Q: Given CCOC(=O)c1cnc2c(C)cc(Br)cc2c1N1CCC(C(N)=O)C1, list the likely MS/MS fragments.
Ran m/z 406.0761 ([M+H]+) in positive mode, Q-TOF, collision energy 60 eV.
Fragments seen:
Large (> 30 %): 143.0735, 169.0768, 170.0846, 249.0027 [C11H10BrN2+]
Medium (5–30 %): 98.0599 [C5H8NO+], 158.0849, 159.0690, 183.0925 [C12H11N2+], 195.0926 [C13H11N2+], 219.9770 [C10H7BrN+], 221.9920 [C10H9BrN+], 237.0022, 289.0337 [C14H14BrN2+], 334.0557 [C15H17BrN3O+]
